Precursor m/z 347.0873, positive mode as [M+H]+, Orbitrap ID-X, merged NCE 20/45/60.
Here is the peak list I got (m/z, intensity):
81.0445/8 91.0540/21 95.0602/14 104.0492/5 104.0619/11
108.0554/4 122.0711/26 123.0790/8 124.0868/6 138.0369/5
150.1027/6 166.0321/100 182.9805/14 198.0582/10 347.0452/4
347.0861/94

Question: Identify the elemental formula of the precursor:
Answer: C17H19N2O2S2+
Question: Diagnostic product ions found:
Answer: 91.0540 = benzyl/tropylium
Question: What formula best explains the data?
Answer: C17H18N2O2S2
Question: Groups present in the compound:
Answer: ester, methoxy, aniline nitrogen, benzene ring, thiophene
Question: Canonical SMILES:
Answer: N(C(=S)NCc1ccccc1)c1sc2c(c1C(=O)OC)CCC2
